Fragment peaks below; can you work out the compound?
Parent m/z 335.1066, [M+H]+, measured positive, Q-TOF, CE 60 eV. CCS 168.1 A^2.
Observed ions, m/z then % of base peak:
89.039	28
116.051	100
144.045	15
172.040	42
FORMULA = C16H18N2O4S
GROUPS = amide, phenol, benzene ring, pyridine
SMILES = CC1CN(C(=O)c2cccc3ccc(O)nc23)CCS(=O)(=O)C1
NAME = 4-(2-hydroxyquinoline-8-carbonyl)-6-methyl-1lambda6,4-thiazepane-1,1-dione
